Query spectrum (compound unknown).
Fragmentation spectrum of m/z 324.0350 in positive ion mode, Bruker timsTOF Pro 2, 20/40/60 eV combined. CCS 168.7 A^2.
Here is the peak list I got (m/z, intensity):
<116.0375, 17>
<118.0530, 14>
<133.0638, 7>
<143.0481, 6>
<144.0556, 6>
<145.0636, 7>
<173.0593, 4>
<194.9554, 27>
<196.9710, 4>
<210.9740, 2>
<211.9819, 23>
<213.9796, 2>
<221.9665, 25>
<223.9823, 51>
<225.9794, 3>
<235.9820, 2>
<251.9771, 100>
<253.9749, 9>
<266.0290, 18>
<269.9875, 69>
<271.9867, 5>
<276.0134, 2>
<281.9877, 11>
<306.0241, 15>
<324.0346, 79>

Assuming [M+H]+, subtracting the adduct gives 324.0350 - 1.0073 = 323.0277 Da for the neutral.
Allowing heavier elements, C13H14BrN3O2 fits at +2.4 ppm (RDBE 8).
Assigned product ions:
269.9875 C9H9BrN3O2+, loss of C4H6
266.0290 C11H13BrN3+, loss of C2H2O2
251.9771 C9H7BrN3O+, loss of C4H8O
223.9823 C8H7BrN3+, loss of C5H8O2
221.9665 C8H5BrN3+, loss of C5H10O2
211.9819 C7H7BrN3+, loss of C6H8O2
194.9554 C7H4BrN2+, loss of C6H11NO2
Identified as N(C(=O)COCC1CC1)c1cc(Br)c2cc[nH]c2n1 (molecular formula C13H14BrN3O2).
